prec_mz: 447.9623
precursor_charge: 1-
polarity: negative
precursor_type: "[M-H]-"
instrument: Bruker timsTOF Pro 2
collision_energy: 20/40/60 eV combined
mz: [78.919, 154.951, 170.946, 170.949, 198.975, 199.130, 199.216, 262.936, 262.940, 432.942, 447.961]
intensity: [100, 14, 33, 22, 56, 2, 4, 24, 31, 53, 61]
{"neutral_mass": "448.9699", "neutral_losses": "CH3 (a methyl radical) to 432.942", "formula": "C16H17BrClNO5S", "smiles": "CCOc1ccc(Br)cc1S(=O)(=O)Nc1cc(Cl)c(OC)cc1OC", "name": "5-bromo-N-(5-chloro-2,4-dimethoxyphenyl)-2-ethoxybenzene-1-sulfonamide"}
